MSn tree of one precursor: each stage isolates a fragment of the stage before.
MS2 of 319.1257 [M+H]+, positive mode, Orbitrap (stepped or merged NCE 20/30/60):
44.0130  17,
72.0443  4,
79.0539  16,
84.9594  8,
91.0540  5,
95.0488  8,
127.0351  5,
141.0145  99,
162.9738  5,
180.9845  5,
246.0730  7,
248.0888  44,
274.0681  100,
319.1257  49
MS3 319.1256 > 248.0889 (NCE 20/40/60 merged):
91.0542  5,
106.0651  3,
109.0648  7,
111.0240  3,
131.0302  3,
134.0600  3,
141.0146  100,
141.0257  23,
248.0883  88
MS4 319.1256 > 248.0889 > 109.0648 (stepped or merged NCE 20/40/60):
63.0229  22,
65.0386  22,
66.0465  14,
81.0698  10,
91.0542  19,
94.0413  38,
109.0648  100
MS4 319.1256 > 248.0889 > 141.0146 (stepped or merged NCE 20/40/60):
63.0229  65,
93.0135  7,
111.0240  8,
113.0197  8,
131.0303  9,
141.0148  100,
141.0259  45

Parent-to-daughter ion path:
C17H17F2N2O2+ -(C3H5NO)-> C14H12F2NO+ -(C7H9N)-> C7H3F2O+
Proposed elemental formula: C17H16F2N2O2. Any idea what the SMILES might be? CCNC(=O)c1ccc(C)c(NC(=O)c2cccc(F)c2F)c1.
